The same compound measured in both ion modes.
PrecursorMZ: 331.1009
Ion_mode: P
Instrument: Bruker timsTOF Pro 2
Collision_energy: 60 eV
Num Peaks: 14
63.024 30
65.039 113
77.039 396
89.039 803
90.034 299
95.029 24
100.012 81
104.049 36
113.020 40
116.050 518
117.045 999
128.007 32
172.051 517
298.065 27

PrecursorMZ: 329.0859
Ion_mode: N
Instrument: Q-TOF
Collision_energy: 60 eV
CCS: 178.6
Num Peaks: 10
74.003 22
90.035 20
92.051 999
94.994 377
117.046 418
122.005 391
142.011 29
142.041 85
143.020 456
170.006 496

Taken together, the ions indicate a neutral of 330.0936 from 331.1009 as [M+H]+, 330.0932 from 329.0859 as [M-H]-.
Q: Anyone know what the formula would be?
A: C16H12F2N4O2
Q: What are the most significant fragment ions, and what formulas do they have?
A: from the [M-H]- precursor, 170.006 C7H2F2NO2-, 142.041 C8H4N3-, 122.005 C6HFNO-
Q: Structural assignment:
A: COc1c(F)cc(NC(=O)c2cnn(-c3ccccc3)n2)cc1F
